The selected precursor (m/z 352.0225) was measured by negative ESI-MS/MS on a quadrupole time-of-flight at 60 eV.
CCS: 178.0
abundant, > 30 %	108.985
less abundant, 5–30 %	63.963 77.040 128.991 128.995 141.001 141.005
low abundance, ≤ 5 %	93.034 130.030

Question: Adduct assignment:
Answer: [M-H]-
Question: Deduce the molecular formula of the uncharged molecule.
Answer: C16H13ClFNO3S
Question: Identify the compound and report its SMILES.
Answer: O=C(NC1CCS(=O)(=O)c2ccccc21)c1ccc(Cl)cc1F
